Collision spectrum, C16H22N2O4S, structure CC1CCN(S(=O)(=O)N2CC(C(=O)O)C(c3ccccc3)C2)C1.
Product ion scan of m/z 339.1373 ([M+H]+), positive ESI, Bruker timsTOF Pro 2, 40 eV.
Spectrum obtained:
strong (>30%): 84.0816 [C5H10N+] 117.0705 [C9H9+] 129.0704 [C10H9+] 145.0654 [C10H9O+] 148.0434 [C5H10NO2S+] 172.0765 [C11H10NO+]
medium (5-30%): 82.0659 [C5H8N+] 127.0550 [C10H7+] 135.0272 144.0818 [C10H10N+] 154.0661 [C11H8N+] 208.0434 [C10H10NO2S+]
Collision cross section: 173.8
